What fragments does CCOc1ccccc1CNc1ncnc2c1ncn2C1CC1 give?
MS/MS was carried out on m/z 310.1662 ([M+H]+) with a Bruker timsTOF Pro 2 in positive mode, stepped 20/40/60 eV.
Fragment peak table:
135.0811:100[C9H11O+] 91.0547:79[C7H7+] 310.1673:33[C17H20N5O+] 107.0497:14[C7H7O+] 107.0860:12[C8H11+] 188.0936:11[C9H10N5+] 77.0387:8[C6H5+] 79.0544:6[C6H7+] 115.0548:5[C9H7+] 117.0701:4[C9H9+] 105.0703:4[C8H9+] 65.0387:3[C5H5+]
